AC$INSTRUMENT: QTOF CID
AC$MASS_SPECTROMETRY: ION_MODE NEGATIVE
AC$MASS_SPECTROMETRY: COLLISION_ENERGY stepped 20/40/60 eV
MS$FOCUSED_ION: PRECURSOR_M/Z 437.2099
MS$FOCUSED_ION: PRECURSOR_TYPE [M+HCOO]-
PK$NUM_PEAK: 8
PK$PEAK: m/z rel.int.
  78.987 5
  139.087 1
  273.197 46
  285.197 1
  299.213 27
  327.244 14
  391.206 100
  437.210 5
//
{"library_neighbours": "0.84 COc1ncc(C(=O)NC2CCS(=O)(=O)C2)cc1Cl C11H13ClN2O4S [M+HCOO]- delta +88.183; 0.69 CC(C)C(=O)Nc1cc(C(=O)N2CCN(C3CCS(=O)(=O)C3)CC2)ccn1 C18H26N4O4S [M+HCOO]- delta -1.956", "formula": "C21H32N2O3S", "precursor_ion": "C22H33N2O5S-", "fragments": "391.206 C21H31N2O3S-; 327.244 C21H31N2O-; 299.213 C19H27N2O-; 273.197 C17H25N2O-; 78.987 CH3O2S-", "neutral_losses": "CH2O2 (formic acid from the adduct) to 391.206", "smiles": "CC(C)(C)c1ccc(C2(NC(=O)CN3CCS(=O)(=O)CC3)CCCC2)cc1"}
